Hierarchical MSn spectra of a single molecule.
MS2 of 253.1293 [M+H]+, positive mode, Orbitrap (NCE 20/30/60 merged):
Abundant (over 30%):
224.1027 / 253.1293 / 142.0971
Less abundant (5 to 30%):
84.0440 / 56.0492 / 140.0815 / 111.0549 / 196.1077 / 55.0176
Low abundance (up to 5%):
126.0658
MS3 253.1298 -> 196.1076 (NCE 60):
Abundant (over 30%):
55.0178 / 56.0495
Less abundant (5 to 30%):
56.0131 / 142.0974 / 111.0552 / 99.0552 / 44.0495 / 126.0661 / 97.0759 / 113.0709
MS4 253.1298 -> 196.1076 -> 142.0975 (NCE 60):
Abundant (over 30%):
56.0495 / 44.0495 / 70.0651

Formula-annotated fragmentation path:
C11H17N4O3+ -(C2H3NO)-> C9H14N3O2+ -(C3H2O)-> C6H12N3O+
1. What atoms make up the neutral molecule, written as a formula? C11H16N4O3
2. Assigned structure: O=C1CC(C(=O)N2CCN3C(=O)NCC3C2)CN1
